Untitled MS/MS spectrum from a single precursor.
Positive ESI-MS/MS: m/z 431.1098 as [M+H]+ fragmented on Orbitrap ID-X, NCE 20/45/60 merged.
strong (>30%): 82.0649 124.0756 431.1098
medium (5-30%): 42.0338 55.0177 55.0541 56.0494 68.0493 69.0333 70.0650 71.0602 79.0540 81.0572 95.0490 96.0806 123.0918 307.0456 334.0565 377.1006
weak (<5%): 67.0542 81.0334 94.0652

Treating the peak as [M+H]+ leaves a neutral of 431.1098 - 1.0073 = 430.1025 Da.
Against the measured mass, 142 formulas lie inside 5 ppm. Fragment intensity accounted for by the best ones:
C21H14N6O5 -0.1 ppm, 100%
C13H15F5N6O5 +0.3 ppm, 100%
C17H19FN2O10 +0.3 ppm, 100%
C14H24Cl2N4O7 +0.7 ppm, 100%
C21H17ClF2N4O2 +4.0 ppm, 100%
Fragment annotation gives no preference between C21H17ClF2N4O2 and C21H14N6O5; C21H17ClF2N4O2 is the formula (+4.0 ppm, RDBE 14).
Proposed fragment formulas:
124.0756 C7H10NO+, loss of C14H8ClF2N3O
96.0806 C6H10N+, loss of C15H8ClF2N3O2
82.0649 C5H8N+, loss of C16H10ClF2N3O2
70.0650 C4H8N+, loss of C17H10ClF2N3O2
56.0494 C3H6N+, loss of C18H12ClF2N3O2
Match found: C21H17ClF2N4O2 / C=CC(=O)N1CCN(c2ncnc3c(F)c(-c4c(O)cccc4F)c(Cl)cc23)CC1
